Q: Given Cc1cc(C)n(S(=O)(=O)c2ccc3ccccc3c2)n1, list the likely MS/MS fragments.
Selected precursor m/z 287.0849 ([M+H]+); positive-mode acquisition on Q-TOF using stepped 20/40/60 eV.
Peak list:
HIGH [30-100%]: 127.0548 [C10H7+] | MID [5-30%]: 77.0386 [C6H5+] / 191.0169 [C10H7O2S+] | LOW [0-5%]: 126.0468 [C10H6+] / 155.0609 / 287.0855 [C15H15N2O2S+]
